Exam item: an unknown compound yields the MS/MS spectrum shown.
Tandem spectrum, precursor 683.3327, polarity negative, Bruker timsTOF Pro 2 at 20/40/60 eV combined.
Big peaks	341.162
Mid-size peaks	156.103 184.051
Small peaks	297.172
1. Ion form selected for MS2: [2M-H]-
2. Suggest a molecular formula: C18H22N4O3
3. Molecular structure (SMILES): O=C(O)CCC1CCCN(C(=O)Cn2cnc(-c3ccccc3)n2)C1
